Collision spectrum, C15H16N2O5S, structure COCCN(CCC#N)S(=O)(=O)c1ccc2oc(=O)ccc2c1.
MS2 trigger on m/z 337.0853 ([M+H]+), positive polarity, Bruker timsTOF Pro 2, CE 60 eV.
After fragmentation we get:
63.0228	3
77.0387	4
89.0389	100
91.0533	2
102.0474	9
105.0331	7
117.0340	46
133.0288	9
145.0288	4
146.0371	35
161.0238	5
CCS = 173.8
